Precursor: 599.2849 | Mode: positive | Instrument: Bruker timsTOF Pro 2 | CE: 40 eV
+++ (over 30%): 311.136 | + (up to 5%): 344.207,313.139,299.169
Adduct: [2M+Na]+
Formula: C16H20N2O3
Precursor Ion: C32H40N4NaO6+
Rdbe: 8
